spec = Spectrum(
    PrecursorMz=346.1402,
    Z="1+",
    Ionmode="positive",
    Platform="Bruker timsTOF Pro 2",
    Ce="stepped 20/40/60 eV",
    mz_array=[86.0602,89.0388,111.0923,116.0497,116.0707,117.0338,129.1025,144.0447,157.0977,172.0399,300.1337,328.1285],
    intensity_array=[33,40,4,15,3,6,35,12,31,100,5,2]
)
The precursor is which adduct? [M+H]+
Candidate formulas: C17H19N3O5 (+1.3 ppm), C20H24ClNS (+3.3 ppm), C12H23Cl2F2N5 (+8.9 ppm); 66 CHNOPSFCl formulas within 10 ppm
Candidate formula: C17H19N3O5
Main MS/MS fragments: 172.0399 C10H6NO2+; 157.0977 C7H13N2O2+; 129.1025 C6H13N2O+; 89.0388 C7H5+; 86.0602 C4H8NO+
Structure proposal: CC(=O)NCCN(C(=O)c1ccc(-c2cnco2)cc1)C(C)C(=O)O
